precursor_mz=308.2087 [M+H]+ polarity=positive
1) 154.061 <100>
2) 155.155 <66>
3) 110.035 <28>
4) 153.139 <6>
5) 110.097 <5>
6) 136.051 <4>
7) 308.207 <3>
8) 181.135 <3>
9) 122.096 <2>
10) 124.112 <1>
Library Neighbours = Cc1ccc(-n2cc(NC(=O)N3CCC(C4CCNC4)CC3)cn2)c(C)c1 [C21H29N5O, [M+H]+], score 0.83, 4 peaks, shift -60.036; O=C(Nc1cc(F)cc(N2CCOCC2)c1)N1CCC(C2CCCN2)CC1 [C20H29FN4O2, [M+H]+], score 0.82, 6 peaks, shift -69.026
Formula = C15H25N5O2
Fragments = 155.155 C9H19N2+; 154.061 C6H8N3O2+; 153.139 C9H17N2+; 136.051 C6H6N3O+; 110.097 C7H12N+; 110.035 C4H4N3O+
Groups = amide; alcohol; tertiary amine; pyrrolidine; pyrazole
Smiles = CN1CC2(C)CN(C(=O)c3cnn(CCO)c3N)CC2(C)C1
Name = 2-(4-{3a,5,6a-trimethyl-octahydropyrrolo[3,4-c]pyrrole-2-carbonyl}-5-amino-1H-pyrazol-1-yl)ethan-1-ol
Instrument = Bruker timsTOF Pro 2
Collision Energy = 40 eV
Ccs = 171.2
